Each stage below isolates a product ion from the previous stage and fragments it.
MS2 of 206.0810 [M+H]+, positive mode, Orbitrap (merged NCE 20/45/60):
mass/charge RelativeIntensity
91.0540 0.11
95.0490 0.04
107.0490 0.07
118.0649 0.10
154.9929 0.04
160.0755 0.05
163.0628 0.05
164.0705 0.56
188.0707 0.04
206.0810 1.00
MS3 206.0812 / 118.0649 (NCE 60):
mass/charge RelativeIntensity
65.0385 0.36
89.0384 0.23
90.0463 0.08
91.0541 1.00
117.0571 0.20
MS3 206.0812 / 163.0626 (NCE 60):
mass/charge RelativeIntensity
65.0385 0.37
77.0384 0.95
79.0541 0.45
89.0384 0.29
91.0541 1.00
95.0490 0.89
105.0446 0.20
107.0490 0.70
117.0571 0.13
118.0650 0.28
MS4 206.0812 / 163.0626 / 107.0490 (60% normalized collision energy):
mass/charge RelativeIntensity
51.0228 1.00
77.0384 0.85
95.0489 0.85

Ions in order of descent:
C11H12NO3+, minus C3H4O3 gives C8H8N+
C11H12NO3+, minus C2H3O gives C9H9NO2+, minus C2H2NO gives C7H7O+
Formula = C11H11NO3
Smiles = CN1C(=O)CCc2cc(C(=O)O)ccc21
